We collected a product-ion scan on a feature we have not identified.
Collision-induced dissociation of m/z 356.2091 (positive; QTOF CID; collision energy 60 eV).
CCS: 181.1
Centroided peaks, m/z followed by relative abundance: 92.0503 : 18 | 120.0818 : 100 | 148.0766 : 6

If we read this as [M+H]+, the neutral should be 356.2091 - 1.0073 = 355.2018 Da.
Mass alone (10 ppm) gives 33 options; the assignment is C19H25N5O2, error +2.8 ppm, RDBE 10.
Can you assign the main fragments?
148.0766 C9H10NO+, loss of C10H16N4O
120.0818 C8H10N+, loss of C11H16N4O2
92.0503 C6H6N+, loss of C13H20N4O2
Matched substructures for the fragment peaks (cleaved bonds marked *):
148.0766 *C(=O)CCCc1ccccn1
120.0818 *CCCc1ccccn1
92.0503 *Cc1ccccn1
Hence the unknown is Cn1c(C2C(C3CC3)CCN2C(=O)CCCc2ccccn2)n[nH]c1=O, corresponding to C19H25N5O2.
